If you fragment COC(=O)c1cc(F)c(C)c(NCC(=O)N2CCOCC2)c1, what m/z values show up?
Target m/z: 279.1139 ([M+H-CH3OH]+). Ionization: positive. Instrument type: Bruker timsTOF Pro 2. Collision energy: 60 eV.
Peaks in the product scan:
109.0453 100 C7H6F+
83.0290 69
134.0406 27 C8H5FN+
164.0511 14 C9H7FNO+
136.0561 9 C8H7FN+
89.0381 7 C7H5+
137.0401 5 C8H6FO+
135.0484 5 C8H6FN+
117.0333 3 C8H5O+
107.0281 2 C7H4F+
Ion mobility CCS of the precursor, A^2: 161.6
